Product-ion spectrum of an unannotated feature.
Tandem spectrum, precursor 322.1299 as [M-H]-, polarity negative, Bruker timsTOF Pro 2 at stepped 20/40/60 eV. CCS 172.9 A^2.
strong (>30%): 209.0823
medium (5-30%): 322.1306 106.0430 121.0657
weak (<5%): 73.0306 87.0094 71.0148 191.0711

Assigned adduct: [M-H]-. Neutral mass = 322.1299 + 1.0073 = 323.1372 Da.
Formula: C16H21NO6, +0.9 ppm, RDBE 7 (one of 35 candidates at 10 ppm).
Taking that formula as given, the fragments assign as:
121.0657 C8H9O-, loss of C8H11NO5
106.0430 C7H6O-, loss of C9H14NO5
87.0094 C3H3O3-, loss of C13H17NO3
73.0306 C3H5O2-, loss of C13H15NO4
Substructure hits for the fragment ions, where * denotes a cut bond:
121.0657 *Cc1cccc(OC)c1
106.0430 *c1cccc(OC)c1
87.0094 *OCC(*)C(=O)O
Pretty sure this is COc1cccc(COC(C)C(=O)N2CCOCC2C(=O)O)c1 - formula checks out as C16H21NO6.
